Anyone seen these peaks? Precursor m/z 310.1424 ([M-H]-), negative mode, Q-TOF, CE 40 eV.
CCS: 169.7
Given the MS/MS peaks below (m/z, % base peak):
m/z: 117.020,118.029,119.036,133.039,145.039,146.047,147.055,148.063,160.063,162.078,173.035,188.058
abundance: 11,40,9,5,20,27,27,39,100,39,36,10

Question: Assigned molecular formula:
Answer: C15H17N7O
Question: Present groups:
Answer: amide; pyridine; imidazole; pyrimidine
Question: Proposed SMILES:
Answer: CC(NC(=O)CN(C)c1ncnc2nc[nH]c12)c1ccccn1
